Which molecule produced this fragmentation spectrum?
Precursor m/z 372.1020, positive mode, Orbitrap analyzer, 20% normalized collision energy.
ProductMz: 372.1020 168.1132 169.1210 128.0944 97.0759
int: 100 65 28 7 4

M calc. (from [M+H]+): 372.1020 - 1.0073 = 371.0947 Da
Even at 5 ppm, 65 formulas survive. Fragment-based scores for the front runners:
C17H15FN5O2P 0.0 ppm, 100%
C11H17N9O2S2 +0.2 ppm, 100%
C15H18FN3O5S -1.1 ppm, 100%
C12H16F3N3O7 +1.9 ppm, 100%
C18H17N3O4S +2.0 ppm, 100%
Fragments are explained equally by C15H18FN3O5S and C11H17N9O2S2; identified formula C15H18FN3O5S (-1.1 ppm, RDBE 8).
My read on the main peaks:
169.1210 C8H15N3O+, loss of C7H4FO4S
168.1132 C8H14N3O+, loss of C7H5FO4S
97.0759 C5H9N2+, loss of C10H10FNO5S
Cleavage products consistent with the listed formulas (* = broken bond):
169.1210 *Nc1c(C)nn(CCOC)c1C
168.1132 *Nc1c(C)nn(CCOC)c1C
97.0759 *c1c(C)nn(*)c1C
Hence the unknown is COCCn1nc(C)c(NS(=O)(=O)c2ccc(C(=O)O)c(F)c2)c1C, corresponding to C15H18FN3O5S.
